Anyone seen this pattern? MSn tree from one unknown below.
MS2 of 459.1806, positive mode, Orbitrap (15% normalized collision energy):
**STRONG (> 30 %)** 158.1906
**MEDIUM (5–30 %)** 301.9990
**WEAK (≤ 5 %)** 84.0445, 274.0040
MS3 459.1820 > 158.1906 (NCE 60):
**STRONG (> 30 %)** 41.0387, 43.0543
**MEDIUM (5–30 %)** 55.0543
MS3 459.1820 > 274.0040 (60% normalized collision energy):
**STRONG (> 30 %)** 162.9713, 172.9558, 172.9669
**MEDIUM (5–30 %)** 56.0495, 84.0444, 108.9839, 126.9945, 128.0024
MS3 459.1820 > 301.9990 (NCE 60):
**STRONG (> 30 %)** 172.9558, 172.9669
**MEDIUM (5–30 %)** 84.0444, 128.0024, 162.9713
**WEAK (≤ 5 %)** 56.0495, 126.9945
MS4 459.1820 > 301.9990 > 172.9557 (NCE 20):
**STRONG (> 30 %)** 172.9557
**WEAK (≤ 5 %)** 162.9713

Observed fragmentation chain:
C22H33Cl2N2O4+ -(C12H9Cl2NO4)-> C10H24N+
C22H33Cl2N2O4+ -(C11H23NO)-> C11H10Cl2NO3+
C22H33Cl2N2O4+ -(C10H23N)-> C12H10Cl2NO4+ -(C5H7NO3)-> C7H3Cl2O+
ADDUCT	[M+H]+
FORMULA	C22H32Cl2N2O4
CLASS	Organic acids and derivatives > Carboxylic acids and derivatives > Amino acids, peptides, and analogues
NAME	Lorglumide
SMILES	CCCCCN(CCCCC)C(=O)C(CCC(=O)O)NC(=O)c1ccc(Cl)c(Cl)c1
